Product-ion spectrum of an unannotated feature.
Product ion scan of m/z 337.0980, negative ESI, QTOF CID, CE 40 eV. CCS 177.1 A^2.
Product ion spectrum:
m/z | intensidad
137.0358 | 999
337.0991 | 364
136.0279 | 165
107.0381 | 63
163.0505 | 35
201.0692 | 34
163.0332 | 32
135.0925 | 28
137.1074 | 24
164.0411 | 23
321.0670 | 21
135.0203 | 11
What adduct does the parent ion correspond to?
[M-H]-
State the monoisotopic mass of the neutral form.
338.1049
Give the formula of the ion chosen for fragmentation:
C14H17N4O4S-
Main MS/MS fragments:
201.0692 C8H13N2O2S-; 163.0332 C8H7N2S-; 137.0358 C6H5N2O2-; 136.0279 C6H4N2O2-
Deduce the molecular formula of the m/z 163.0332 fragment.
C8H7N2S-
Anyone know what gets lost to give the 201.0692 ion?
C6H4N2O2
Formula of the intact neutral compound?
C14H18N4O4S
What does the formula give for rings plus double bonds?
8
What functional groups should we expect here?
aniline nitrogen, nitro, sulfonamide, benzene ring, pyrazole
What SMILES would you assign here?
O=[N+]([O-])c1ccc(NS(=O)(=O)c2c(CC)nn(C)c2CC)cc1
